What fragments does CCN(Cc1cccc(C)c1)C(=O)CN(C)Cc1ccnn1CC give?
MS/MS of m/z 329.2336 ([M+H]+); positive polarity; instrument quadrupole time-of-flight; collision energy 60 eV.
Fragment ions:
81.0458 100
105.0712 9
109.0768 48
Collision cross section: 181.0
